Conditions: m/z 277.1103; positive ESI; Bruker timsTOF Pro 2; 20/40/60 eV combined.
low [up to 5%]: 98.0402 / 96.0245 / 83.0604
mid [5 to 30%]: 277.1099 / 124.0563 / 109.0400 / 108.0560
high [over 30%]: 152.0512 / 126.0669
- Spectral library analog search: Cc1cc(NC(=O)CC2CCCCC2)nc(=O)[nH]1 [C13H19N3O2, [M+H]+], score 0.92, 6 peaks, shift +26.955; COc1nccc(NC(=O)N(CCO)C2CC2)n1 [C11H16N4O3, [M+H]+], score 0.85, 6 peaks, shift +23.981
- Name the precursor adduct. [M+H]+
- Candidate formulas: C12H20O5S (-0.4 ppm), C7H19Cl2FN6 (-0.7 ppm), C13H13FN4O2 (+2.8 ppm), C11H18FN2O3P (-3.2 ppm), C13H21FOS2 (+4.5 ppm); 26 CHNOPSFCl formulas within 10 ppm
- Best-fit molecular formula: C13H13FN4O2
- Which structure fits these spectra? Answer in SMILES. Cc1cc(NC(=O)CCc2cncc(F)c2)nc(=O)[nH]1
